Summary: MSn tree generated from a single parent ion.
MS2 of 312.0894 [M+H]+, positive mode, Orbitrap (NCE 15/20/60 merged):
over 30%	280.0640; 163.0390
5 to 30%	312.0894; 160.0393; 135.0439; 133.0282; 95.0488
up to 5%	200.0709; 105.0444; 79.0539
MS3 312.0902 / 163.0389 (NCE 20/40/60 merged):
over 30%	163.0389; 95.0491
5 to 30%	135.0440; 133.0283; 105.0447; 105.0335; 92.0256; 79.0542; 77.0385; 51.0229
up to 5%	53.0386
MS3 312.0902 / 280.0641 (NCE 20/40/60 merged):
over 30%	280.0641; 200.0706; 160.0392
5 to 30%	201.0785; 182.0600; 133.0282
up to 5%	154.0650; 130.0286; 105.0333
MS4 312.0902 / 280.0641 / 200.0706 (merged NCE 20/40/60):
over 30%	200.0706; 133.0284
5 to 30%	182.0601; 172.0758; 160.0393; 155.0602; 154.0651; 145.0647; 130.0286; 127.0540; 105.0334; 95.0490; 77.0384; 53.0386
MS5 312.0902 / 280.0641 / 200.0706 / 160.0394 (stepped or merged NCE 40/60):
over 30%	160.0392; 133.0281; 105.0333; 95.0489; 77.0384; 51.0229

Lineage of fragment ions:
C14H18NO5S+, minus C5H11NO2S gives C9H7O3+
C14H18NO5S+, minus CH4O gives C13H14NO4S+, minus CH4O2S gives C12H10NO2+, minus C3H4 gives C9H6NO2+
1. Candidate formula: C14H17NO5S
2. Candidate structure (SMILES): COC(=O)c1ccccc1C(=O)N1CCC(S(C)(=O)=O)C1
